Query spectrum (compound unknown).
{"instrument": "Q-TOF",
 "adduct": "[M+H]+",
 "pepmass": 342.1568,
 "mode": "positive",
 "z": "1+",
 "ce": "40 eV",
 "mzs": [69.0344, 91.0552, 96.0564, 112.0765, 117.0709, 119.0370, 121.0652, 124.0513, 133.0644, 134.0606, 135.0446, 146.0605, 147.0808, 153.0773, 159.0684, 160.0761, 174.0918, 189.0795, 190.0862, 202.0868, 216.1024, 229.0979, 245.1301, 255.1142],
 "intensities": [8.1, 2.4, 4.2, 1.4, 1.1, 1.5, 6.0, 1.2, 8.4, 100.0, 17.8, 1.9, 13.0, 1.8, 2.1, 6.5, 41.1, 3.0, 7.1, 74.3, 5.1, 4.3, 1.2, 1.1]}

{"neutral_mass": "341.1488", "precursor_ion": "C17H20N5O3+", "fragments": "202.0868 C12H12NO2+; 190.0862 C11H12NO2+; 174.0918 C11H12NO+; 134.0606 C8H8NO+; 69.0344 C4H5O+", "formula": "C17H19N5O3", "rdbe": "11", "groups": "amide; methoxy; benzene ring", "smiles": "n1cncn1C(C)C(=O)NCCc1coc(-c2ccc(OC)cc2)n1"}
